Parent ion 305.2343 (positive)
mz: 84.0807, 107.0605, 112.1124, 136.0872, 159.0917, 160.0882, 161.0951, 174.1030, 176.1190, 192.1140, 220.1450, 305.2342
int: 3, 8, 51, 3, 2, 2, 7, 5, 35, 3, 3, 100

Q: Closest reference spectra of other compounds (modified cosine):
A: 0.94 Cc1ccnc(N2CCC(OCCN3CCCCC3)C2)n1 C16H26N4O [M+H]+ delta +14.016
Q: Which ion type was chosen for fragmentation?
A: [M+H]+
Q: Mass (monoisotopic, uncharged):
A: 304.2263
Q: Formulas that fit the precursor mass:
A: C17H28N4O (+2.3 ppm), C15H33N2O2P (-3.1 ppm), C16H33ClN2O (-3.7 ppm), C17H36S2 (+3.9 ppm), C14H32N4OS (-8.7 ppm); 8 CHNOPSFCl formulas within 10 ppm
Q: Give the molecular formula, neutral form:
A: C17H28N4O
Q: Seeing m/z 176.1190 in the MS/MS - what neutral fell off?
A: C7H15NO
Q: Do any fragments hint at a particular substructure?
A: 84.0807 = tetrahydropyridinium (piperidine type)
Q: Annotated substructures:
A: tertiary amine, piperidine, pyrrolidine, pyrimidine
Q: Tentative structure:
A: Cc1cc(C)nc(N2CCC(OCCN3CCCCC3)C2)n1
Q: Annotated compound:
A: 4,6-dimethyl-2-{3-[2-(piperidin-1-yl)ethoxy]pyrrolidin-1-yl}pyrimidine
Q: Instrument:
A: Bruker timsTOF Pro 2
Q: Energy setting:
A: 20/40/60 eV combined
Q: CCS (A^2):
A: 168.6
